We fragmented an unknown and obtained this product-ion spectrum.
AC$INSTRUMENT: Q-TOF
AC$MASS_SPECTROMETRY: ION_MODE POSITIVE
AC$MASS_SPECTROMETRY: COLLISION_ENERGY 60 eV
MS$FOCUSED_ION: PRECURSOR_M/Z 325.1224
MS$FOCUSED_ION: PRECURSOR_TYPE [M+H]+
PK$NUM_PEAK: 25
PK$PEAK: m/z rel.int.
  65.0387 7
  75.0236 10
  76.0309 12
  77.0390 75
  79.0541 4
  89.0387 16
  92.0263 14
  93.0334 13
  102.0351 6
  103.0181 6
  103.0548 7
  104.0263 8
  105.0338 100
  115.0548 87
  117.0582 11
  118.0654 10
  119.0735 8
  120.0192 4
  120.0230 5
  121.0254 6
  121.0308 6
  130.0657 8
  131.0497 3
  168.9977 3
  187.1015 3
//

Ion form [M+H]+; neutral M computed as 325.1224 - 1.0073 = 324.1151.
10 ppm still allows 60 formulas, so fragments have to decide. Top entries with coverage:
C13H14F2N6O2 +1.5 ppm, 97%
C15H20N2O4S +2.3 ppm, 99%
C13H17FN6OS -5.4 ppm, 100%
Both C15H20N2O4S and C13H17FN6OS account for the product ions equally. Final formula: C15H20N2O4S (+2.3 ppm, RDBE 7).
Sub-formulas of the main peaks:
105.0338 C7H5O+, loss of C8H16N2O3S; benzoyl
93.0334 C6H5O+, loss of C9H16N2O3S
92.0263 C6H4O+, loss of C9H17N2O3S
89.0387 C7H5+, loss of C8H16N2O4S
77.0390 C6H5+, loss of C9H16N2O4S; phenyl
Fragment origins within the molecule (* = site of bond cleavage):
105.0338 *C(=O)c1cccc(*)c1
77.0390 *c1cccc(*)c1
Formula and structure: C15H20N2O4S; C=CCNS(=O)(=O)c1cccc(C(=O)NC2CCCOC2)c1
